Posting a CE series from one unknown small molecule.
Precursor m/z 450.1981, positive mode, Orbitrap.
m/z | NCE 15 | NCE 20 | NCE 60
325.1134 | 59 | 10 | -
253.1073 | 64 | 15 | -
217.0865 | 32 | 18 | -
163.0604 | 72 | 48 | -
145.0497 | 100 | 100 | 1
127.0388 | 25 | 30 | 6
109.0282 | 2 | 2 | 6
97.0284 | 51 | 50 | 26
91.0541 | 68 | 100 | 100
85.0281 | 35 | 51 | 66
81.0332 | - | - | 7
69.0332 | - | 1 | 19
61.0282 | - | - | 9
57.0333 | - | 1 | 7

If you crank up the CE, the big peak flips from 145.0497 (C6H9O4+) to 91.0541 (C7H7+).
{"adduct": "[M+NH4]+", "fragments": "325.1134 C12H21O10+, 253.1073 C13H17O5+, 217.0865 C13H13O3+, 163.0604 C6H11O5+, 145.0497 C6H9O4+, 127.0388 C6H7O3+, 97.0284 C5H5O2+, 91.0541 C7H7+", "formula": "C19H28O11", "name": "Benzyl gentiobioside", "smiles": "OC1C(O)C(CO)OC(OCC2OC(OCc3ccccc3)C(O)C(O)C2O)C1O", "main_family": "Rosaceae"}
